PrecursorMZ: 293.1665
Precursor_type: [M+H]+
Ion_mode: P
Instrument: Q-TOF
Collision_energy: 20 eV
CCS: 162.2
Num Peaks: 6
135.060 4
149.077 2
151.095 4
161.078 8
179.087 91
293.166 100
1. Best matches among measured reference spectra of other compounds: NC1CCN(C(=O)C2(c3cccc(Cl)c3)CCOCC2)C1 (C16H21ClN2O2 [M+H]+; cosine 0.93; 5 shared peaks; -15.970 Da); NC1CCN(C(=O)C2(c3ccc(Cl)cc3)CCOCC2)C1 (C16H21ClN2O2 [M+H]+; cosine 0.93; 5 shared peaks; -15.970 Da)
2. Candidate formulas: C16H21FN2O2 (+1.8 ppm), C13H22F2N2O3 (-2.1 ppm), C15H26ClFO2 (-4.5 ppm), C11H21F5N2O (+6.2 ppm), C11H24N4O3S (+7.9 ppm); 14 CHNOPSFCl formulas within 10 ppm
3. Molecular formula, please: C16H21FN2O2
4. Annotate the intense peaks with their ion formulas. 179.087 C11H12FO+, 161.078 C11H10F+, 135.060 C9H8F+
5. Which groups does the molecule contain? amide; primary amine; benzene ring; pyrrolidine; aryl fluoride
6. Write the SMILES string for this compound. NC1CCN(C(=O)C2(c3cccc(F)c3)CCOCC2)C1
7. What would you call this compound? (3R)-1-[4-(3-fluorophenyl)oxane-4-carbonyl]pyrrolidin-3-amine
